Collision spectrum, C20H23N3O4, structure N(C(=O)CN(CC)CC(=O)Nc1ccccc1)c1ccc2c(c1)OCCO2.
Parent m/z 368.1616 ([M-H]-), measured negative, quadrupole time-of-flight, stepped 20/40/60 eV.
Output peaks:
msms <- data.frame(Mz = c(92.051, 94.030, 98.061, 122.025, 149.012, 150.057, 161.073, 175.087, 189.102, 217.098, 219.078, 233.093, 247.109, 275.104, 368.162),
  rel_int = c(81, 13, 2, 70, 4, 24, 4, 9, 6, 27, 4, 7, 7, 38, 100),
  label = c("C6H6N-", "C5H4NO-", "C5H8NO-", "C6H4NO2-", "C7H3NO3-", "C8H8NO2-", "C9H9N2O-", "C10H11N2O-", "C11H13N2O-", "C12H13N2O2-", "C11H11N2O3-", "C12H13N2O3-", "C13H15N2O3-", "C14H15N2O4-", "C20H22N3O4-"))
CCS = 194.8
